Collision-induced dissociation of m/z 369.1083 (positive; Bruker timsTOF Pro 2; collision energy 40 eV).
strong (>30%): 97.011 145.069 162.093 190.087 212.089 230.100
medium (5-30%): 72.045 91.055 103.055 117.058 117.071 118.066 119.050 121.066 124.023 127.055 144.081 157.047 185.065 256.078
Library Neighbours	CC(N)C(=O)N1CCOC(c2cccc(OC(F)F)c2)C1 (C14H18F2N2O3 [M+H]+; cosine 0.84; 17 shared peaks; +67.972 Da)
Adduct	[M+H]+
Formula	C17H18F2N2O3S
Precursor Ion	C17H19F2N2O3S+
Smiles	O=C(NCc1ccsc1)N1CCOC(c2cccc(OC(F)F)c2)C1
Name	2-[3-(difluoromethoxy)phenyl]-N-[(thiophen-3-yl)methyl]morpholine-4-carboxamide
